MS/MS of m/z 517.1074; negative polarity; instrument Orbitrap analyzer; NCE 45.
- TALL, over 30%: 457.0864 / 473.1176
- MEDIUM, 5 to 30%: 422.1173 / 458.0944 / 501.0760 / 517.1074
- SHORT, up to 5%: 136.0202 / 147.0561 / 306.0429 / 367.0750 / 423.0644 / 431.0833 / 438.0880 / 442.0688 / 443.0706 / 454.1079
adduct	[M-H]-
candidate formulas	C13H25ClFN10O5PS (+1.3 ppm), C14H24ClF5N6O5S (+1.8 ppm), C27H20ClFN4O4 (-2.0 ppm), C16H19FN8O11 (-2.0 ppm); 301 CHNOPSFCl formulas within 5 ppm
formula	C27H20ClFN4O4
neutral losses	CO2 (carbon dioxide) to 473.1176
class	Benzazepines
groups	carboxylic acid; methoxy; aniline nitrogen; benzene ring; pyrimidine; aryl fluoride; aryl chloride
smiles	COc1cc(Nc2ncc3c(n2)-c2ccc(Cl)cc2C(c2c(F)cccc2OC)=NC3)ccc1C(=O)O
name	Alisertib
